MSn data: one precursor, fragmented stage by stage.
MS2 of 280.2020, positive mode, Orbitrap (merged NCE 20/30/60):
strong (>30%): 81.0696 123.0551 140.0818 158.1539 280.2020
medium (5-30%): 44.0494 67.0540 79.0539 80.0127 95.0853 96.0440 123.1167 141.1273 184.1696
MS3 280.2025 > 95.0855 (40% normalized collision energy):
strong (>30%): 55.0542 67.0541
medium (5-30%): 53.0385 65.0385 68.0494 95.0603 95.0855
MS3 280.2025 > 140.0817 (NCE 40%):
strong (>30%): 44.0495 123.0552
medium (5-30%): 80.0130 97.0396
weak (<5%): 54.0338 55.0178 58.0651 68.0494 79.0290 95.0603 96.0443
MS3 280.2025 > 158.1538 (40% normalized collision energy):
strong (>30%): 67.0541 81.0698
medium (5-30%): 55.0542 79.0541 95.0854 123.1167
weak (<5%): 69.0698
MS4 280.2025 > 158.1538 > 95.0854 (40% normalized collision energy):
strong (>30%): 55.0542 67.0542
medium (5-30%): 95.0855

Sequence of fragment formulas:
C15H26N3O2+ -(C8H15N3O2)-> C7H11+
C15H26N3O2+ -(C9H16O)-> C6H10N3O+
C15H26N3O2+ -(C6H6N2O)-> C9H20NO+ -(C2H9NO)-> C7H11+
Q: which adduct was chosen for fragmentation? [M+H]+
Neutral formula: C15H25N3O2
Molecule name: 6-{1-[(1-cyclohexyl-3-hydroxypropyl)amino]ethyl}-2,3-dihydropyridazin-3-one
Proposed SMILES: [nH]1nc(C(C)NC(CCO)C2CCCCC2)ccc1=O
